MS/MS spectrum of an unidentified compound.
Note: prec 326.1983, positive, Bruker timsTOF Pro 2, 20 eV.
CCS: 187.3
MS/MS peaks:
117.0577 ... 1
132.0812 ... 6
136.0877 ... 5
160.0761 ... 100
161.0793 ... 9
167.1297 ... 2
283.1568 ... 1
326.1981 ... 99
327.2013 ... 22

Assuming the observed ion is [M+H]+, M is 326.1983 - 1.0073 = 325.1910 Da.
Searched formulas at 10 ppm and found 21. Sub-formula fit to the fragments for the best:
C15H24FN5O2 -1.2 ppm, 79%
C18H23N5O +2.3 ppm, 79%
C16H28N3O2P -2.7 ppm, 79%
C15H27N5OS -8.0 ppm, 79%
Fragment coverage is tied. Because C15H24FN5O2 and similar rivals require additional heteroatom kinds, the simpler C18H23N5O is chosen (+2.3 ppm; RDBE 10).
How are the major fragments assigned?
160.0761 C10H10NO+, loss of C8H14N4
136.0877 C7H10N3+, loss of C11H14N2O
132.0812 C9H10N+, loss of C9H14N4O
Likely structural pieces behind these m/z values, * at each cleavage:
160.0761 *C(=O)c1ccc(C2CC2)nc1C
136.0877 *Cc1nnc(C2CC2)n1C
132.0812 *c1ccc(C2CC2)nc1C
We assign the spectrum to 6-cyclopropyl-N-[(5-cyclopropyl-4-methyl-4H-1,2,4-triazol-3-yl)methyl]-N,2-dimethylpyridine-3-carboxamide, formula C18H23N5O, SMILES Cc1nc(C2CC2)ccc1C(=O)N(C)Cc1nnc(C2CC2)n1C.
